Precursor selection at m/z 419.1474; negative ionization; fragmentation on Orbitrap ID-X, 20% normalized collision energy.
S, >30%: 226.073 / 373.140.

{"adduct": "[M+HCOO]-", "neutral_mass": "374.1491", "formula": "C20H18N6O2", "smiles": "NC(=O)CC(Nc1nc2c(cnn2-c2ccccc2)c(=O)[nH]1)c1ccccc1"}
